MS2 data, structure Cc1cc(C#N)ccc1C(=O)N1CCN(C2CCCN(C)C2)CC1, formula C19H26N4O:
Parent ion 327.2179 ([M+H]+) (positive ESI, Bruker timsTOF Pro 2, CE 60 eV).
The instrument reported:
30-100%	70.065, 98.097
5-30%	96.081
0-5%	68.049, 81.057, 82.066, 83.073
CCS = 184.4
